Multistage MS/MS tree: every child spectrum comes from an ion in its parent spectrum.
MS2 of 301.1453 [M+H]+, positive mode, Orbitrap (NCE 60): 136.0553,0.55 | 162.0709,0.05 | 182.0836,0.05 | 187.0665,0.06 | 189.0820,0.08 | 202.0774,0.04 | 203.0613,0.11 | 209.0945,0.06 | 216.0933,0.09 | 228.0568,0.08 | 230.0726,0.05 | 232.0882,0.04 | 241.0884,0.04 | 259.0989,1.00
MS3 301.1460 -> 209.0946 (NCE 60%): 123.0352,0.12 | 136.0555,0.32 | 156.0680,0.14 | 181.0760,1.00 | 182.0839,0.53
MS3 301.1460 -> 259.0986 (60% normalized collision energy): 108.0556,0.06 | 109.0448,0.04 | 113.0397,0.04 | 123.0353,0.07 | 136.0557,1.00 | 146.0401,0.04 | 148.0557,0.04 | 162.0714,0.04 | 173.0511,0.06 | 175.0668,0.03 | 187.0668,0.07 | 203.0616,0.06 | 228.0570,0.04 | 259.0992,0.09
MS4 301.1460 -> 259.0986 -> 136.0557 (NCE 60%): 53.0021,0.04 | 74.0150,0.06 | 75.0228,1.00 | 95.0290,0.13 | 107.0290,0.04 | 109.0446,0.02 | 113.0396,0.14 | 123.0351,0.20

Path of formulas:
C16H18FN4O+ -(C3H6)-> C13H12FN4O+
Question: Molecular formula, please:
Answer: C16H17FN4O
Question: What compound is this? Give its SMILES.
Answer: Cc1nnc(OC(C)C)c2nn(-c3ccccc3F)c(C)c12
